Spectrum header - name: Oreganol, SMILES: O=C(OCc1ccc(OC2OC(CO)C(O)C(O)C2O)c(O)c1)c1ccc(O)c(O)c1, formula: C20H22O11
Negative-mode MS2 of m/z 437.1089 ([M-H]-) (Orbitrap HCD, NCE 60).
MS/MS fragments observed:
      m/z    height
 109.0293     100.0
 153.0193      60.0
